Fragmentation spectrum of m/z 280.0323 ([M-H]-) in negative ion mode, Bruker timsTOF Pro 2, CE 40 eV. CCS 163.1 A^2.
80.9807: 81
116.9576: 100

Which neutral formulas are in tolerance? C12H12ClN3OS (+2.2 ppm), C7H7ClF3N7 (-2.8 ppm), C9H7F4N3O3 (-9.9 ppm); 43 CHNOPSFCl formulas within 10 ppm. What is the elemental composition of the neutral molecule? C12H12ClN3OS. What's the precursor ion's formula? C12H11ClN3OS-. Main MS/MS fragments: 116.9576 C4H2ClS-, 80.9807 C4HS-. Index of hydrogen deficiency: 8. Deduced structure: O=C(NC1CCc2nccn2C1)c1ccc(Cl)s1.
